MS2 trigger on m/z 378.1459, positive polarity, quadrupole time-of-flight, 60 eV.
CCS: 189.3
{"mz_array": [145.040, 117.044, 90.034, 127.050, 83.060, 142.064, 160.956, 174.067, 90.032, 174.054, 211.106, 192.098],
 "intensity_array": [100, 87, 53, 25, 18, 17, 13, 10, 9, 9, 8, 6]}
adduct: [M+H-H2O]+
candidate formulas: C21H21N3O5 (+2.7 ppm), C14H29F3NO4PS (-3.8 ppm), C10H27ClFN7O4S (-6.6 ppm); 125 CHNOPSFCl formulas within 10 ppm
formula: C21H21N3O5
rdbe: 13
smiles: COc1cc2c(cc1OC)C(CC(=O)O)N(C(=O)c1cccc3cn[nH]c13)CC2
